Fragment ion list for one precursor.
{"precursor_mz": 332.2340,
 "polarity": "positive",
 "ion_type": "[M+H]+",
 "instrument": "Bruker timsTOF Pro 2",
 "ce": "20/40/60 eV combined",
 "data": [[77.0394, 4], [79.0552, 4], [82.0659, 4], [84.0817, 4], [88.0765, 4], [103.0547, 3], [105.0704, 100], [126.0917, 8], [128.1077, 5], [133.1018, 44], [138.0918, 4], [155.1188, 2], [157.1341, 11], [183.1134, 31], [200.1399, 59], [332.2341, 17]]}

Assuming [M+H]+, subtracting the adduct gives 332.2340 - 1.0073 = 331.2267 Da for the neutral.
A 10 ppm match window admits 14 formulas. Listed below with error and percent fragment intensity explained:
C12H29N9S +0.2 ppm, 53%
C19H29N3O2 +2.3 ppm, 97%
C12H26FN9O +6.9 ppm, 65%
C24H29N -9.9 ppm, 54%
Going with C19H29N3O2 here - most fragments fit it, +2.3 ppm off, RDBE 7.
Fragment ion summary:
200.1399 C9H18N3O2+, loss of C10H12
183.1134 C9H15N2O2+, loss of C10H15N
157.1341 C8H17N2O+, loss of C11H13NO
133.1018 C10H13+, loss of C9H17N3O2
105.0704 C8H9+, loss of C11H21N3O2
Fragment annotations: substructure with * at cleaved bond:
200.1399 *NC(=O)N1CCC2OCCN(C)C2C1
183.1134 *C(=O)N1CCC2OCCN(C)C2C1
157.1341 *N1CCC2OCCN(C)C2C1
133.1018 *C(CC)c1ccc(C)cc1
The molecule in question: 4-methyl-N-[1-(4-methylphenyl)propyl]-octahydro-2H-pyrido[4,3-b][1,4]oxazine-6-carboxamide (C19H29N3O2), SMILES C(C)C(NC(=O)N1CCC2OCCN(C)C2C1)c1ccc(C)cc1.
